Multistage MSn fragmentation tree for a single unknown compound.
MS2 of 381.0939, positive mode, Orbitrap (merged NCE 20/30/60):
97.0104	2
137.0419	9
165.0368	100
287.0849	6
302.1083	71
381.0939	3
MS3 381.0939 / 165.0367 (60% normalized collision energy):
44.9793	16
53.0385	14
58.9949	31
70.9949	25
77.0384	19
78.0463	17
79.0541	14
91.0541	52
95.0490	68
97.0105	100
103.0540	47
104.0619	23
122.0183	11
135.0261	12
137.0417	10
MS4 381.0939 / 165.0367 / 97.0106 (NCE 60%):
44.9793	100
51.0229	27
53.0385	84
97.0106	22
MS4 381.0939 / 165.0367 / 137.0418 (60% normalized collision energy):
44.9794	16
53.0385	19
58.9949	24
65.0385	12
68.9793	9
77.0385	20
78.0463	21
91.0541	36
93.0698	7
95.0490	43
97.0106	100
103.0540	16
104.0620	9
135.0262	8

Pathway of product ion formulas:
C17H21N2O4S2+, minus C8H12N2O3S gives C9H9OS+, minus C4H4O gives C5H5S+
C17H21N2O4S2+, minus C8H12N2O3S gives C9H9OS+, minus CO gives C8H9S+
ADDUCT	[M+H]+
FORMULA	C17H20N2O4S2
SMILES	COc1ccc(NC(=O)c2csc3c2CCCC3)cc1NS(C)(=O)=O
